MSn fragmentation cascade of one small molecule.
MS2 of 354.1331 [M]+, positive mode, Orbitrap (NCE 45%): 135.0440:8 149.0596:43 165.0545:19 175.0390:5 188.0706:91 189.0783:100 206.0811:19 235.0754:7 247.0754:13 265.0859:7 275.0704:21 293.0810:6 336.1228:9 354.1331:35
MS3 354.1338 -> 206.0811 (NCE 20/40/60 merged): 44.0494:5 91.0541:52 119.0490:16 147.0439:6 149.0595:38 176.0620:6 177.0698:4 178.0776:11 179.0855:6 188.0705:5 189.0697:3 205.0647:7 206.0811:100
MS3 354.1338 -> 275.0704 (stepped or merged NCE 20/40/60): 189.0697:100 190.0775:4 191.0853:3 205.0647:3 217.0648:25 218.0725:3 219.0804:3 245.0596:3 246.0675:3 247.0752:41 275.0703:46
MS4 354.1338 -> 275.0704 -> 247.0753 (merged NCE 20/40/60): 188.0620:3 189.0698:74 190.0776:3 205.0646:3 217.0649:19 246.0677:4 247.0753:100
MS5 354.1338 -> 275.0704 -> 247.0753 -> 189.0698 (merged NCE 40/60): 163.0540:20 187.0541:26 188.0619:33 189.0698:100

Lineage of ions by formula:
C20H20NO5+ -(C9H8O2)-> C11H12NO3+
C20H20NO5+ -(C2H9NO2)-> C18H11O3+ -(CO)-> C17H11O2+ -(C2H2O2)-> C15H9+
FORMULA	C20H20NO5+
SMILES	c12c(ccc3c1OCO3)CC1(O)c3cc4c(cc3CC[N+]1(C)C2)OCO4
NAME	Hydroprotopine
